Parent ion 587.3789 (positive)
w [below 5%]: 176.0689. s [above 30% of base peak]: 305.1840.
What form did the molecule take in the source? [2M+Na]+. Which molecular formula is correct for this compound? C15H26N2O3. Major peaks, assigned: 305.1840 C15H26N2NaO3+; 176.0689 C8H11NNaO2+. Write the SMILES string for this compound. O=C1CCCCCN1CC(=O)N1CCCCC1CCO. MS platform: Bruker timsTOF Pro 2. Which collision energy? 60 eV. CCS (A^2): 237.7.
